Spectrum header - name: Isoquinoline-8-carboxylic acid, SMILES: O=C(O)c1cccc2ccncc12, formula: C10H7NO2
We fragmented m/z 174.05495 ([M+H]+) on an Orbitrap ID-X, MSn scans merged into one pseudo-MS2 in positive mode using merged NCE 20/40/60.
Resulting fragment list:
Mass	norm. int.
51.02289	51
75.02283	113
95.04902	71
103.05405	142
119.04903	26
128.04930	358
129.05719	43
130.06501	143
146.05996	49
156.04413	39
174.05509	1000
